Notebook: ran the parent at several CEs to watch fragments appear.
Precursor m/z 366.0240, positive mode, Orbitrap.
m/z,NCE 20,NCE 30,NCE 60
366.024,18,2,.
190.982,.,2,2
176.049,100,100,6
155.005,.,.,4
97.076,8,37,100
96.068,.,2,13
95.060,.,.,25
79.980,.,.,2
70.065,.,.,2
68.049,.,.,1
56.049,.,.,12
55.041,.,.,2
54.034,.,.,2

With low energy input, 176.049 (C5H10N3O2S+) is the prominent product ion; with high energy input, 97.076 (C5H9N2+) is.
Adduct	[M+H]+
Fragments	176.049 C5H10N3O2S+; 97.076 C5H9N2+; 96.068 C5H8N2+; 95.060 C5H7N2+
Formula	C13H14Cl2FN3O2S
Smiles	Cc1cnn(C)c1S(=O)(=O)NC(C)c1cc(F)c(Cl)cc1Cl
